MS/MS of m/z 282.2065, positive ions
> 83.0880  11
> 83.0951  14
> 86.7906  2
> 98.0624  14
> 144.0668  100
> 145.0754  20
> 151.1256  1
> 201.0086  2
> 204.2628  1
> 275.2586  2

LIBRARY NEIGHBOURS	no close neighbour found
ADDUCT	[M+H]+
NEUTRAL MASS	281.1991
FORMULA	C16H27NO3
FRAGMENTS	144.0668 C6H10NO3+
SMILES	CC1CCC(C(C)C)C(OC(=O)CNC(=O)C2CC2)C1
INSTRUMENT	Bruker timsTOF Pro 2
COLLISION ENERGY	20 eV
CCS	251.5
